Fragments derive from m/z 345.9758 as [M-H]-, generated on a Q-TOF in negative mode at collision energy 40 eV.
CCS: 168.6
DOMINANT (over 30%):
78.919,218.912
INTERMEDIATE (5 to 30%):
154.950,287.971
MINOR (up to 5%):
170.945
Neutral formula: C12H14BrNO4S
Connectivity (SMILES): C(C1CC1)N(CC(=O)O)S(=O)(=O)c1cccc(Br)c1
